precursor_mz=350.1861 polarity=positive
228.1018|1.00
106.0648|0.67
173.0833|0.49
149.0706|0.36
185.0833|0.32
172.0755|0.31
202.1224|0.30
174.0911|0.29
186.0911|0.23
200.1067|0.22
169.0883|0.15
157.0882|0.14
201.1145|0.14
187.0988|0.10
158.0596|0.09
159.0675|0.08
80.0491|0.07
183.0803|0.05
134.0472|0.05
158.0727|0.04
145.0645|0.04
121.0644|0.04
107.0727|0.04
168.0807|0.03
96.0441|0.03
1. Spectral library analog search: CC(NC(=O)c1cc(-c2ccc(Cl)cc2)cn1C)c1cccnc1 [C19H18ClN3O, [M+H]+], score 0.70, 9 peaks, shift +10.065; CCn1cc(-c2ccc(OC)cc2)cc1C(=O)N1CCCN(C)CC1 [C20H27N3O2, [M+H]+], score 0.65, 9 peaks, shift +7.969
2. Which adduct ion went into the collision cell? [M+H]+
3. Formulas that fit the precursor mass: C21H23N3O2 (-0.6 ppm), C18H27ClF3N (+1.2 ppm), C13H25ClFN7O (-1.4 ppm); 19 CHNOPSFCl formulas within 5 ppm
4. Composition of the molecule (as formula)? C21H23N3O2
5. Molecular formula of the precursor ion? C21H24N3O2+
6. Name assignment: 1-ETHYL-4-(4-METHOXYPHENYL)-N-[1-(PYRIDIN-3-YL)ETHYL]-1H-PYRROLE-2-CARBOXAMIDE
7. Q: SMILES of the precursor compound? CCn1cc(-c2ccc(OC)cc2)cc1C(=O)NC(C)c1cccnc1
8. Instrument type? Orbitrap ID-X
9. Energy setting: NCE 60
